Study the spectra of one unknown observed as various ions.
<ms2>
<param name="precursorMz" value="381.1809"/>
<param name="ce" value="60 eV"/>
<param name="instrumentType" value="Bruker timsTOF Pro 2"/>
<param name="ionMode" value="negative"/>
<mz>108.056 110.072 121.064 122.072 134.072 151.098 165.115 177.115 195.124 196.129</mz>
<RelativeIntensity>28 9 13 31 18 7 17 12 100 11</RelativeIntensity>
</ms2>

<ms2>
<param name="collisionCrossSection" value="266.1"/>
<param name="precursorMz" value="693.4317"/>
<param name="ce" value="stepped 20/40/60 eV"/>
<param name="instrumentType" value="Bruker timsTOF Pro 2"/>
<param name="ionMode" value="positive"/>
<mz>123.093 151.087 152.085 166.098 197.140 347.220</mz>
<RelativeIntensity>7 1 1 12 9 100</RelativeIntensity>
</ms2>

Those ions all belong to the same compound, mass 346.2115 from 381.1809 as [M+Cl]-; 346.2122 from 693.4317 as [2M+H]+.
Chemical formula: C17H26N6O2
Peak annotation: from the [2M+H]+ precursor, 347.220 C17H27N6O2+, 197.140 C9H17N4O+, 166.098 C8H12N3O+, 123.093 C7H11N2+
Tentative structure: Cc1n[nH]c(C2CCOC2CN(C)C(=O)Cc2c(C)nn(C)c2C)n1
